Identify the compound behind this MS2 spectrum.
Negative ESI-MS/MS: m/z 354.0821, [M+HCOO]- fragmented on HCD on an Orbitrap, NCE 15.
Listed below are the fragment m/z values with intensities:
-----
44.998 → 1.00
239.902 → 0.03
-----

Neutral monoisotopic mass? 309.0837. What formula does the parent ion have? C14H11F3N5O3-. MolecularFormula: C13H10F3N5O. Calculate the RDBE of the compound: 10. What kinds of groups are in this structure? benzene ring, pyrimidine, trifluoromethyl. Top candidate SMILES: O=c1c2nnn(C)c2ncn1Cc1ccc(C(F)(F)F)cc1.
